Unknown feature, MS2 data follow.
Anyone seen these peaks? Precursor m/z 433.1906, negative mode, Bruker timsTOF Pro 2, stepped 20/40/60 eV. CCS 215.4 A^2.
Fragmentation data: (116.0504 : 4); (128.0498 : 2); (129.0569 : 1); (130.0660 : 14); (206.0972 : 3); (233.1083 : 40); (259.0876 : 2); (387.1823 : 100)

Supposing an [M+HCOO]- ion, M works out to 433.1906 - 44.9982 = 388.1924 Da.
Entry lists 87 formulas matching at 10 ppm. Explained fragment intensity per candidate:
C12H24N10O5 -1.8 ppm, 100%
C28H24N2 -4.0 ppm, 100%
C23H24N4O2 +6.4 ppm, 100%
Coverage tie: C23H24N4O2 and C28H24N2. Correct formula C23H24N4O2, mass error +6.4 ppm, RDBE 14.
Annotated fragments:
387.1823 C23H23N4O2-, loss of formic acid from the adduct (CH2O2)
233.1083 C16H13N2-, loss of C8H12N2O4
The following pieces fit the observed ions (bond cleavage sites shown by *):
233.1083 *c1cn(-c2ccccc2)nc1-c1ccccc1C
Best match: Cc1ccccc1-c1nn(-c2ccccc2)cc1C(=O)NC1CCC(=O)N(C)C1 [C23H24N4O2]
